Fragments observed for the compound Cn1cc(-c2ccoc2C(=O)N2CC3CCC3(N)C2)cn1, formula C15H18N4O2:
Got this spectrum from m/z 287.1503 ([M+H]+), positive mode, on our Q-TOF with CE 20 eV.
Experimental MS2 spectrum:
- strong (30-100%): 175.0509,287.1508
- medium (5-30%): 97.0401,139.0874,149.0721,192.0777,270.1241
- weak (0-5%): 96.0813,227.0934,269.1404
